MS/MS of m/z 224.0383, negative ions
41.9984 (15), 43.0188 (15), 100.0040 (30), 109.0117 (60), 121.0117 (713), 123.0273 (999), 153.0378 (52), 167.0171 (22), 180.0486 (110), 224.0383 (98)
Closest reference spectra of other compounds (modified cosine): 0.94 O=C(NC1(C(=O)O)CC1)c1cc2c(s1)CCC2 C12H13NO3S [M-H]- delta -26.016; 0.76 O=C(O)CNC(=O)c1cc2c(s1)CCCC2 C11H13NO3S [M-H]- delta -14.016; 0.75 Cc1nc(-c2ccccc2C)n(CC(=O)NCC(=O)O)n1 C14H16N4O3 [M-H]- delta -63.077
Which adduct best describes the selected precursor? [M-H]-
Which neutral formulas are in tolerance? C10H11NO3S (-1.7 ppm), C5H12ClN5OS (+2.1 ppm), C8H5F2N5O (-2.8 ppm), C7H9F2NO5 (+3.1 ppm); 6 CHNOPSFCl formulas within 5 ppm
Give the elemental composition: C10H11NO3S
How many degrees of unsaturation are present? 6
Substructure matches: carboxylic acid; amide; thiophene
Structure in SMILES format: O=C(O)CNC(=O)c1cc2c(s1)CCC2
Instrument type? Orbitrap ID-X
CE: 30% (normalized)
